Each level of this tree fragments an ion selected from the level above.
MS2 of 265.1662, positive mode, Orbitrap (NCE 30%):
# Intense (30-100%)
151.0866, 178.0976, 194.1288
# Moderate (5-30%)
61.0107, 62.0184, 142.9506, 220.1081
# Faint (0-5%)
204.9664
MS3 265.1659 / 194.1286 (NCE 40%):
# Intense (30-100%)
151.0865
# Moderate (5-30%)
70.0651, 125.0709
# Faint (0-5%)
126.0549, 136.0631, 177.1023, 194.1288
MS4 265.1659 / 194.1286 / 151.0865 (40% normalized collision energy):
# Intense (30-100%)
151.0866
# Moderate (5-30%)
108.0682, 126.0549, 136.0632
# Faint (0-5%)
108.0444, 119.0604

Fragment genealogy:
C13H21N4O2+, minus C3H5NO gives C10H16N3O+, minus C2H5N gives C8H11N2O+
Which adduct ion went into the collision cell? [M+H]+
Identify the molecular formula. C13H20N4O2
Output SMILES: CCNC(=O)N1CCN(c2cc(OC)ccn2)CC1
